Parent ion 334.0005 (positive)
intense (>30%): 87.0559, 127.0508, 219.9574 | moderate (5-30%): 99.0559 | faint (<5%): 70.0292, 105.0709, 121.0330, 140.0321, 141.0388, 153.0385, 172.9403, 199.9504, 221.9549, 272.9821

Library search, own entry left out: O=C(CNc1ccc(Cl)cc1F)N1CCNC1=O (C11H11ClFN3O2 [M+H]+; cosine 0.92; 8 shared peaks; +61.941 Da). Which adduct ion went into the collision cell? [M+H]+. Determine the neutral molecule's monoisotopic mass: 332.9924. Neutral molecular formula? C11H10BrF2N3O2. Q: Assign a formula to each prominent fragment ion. 219.9574 C7H5BrF2N+; 141.0388 C7H5F2N+; 127.0508 C5H7N2O2+; 99.0559 C4H7N2O+; 87.0559 C3H7N2O+. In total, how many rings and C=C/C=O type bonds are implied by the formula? 7. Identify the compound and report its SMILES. O=C(CNc1cc(Br)c(F)cc1F)N1CCNC1=O. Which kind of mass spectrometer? Bruker timsTOF Pro 2. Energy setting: 40 eV. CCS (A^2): 162.4.
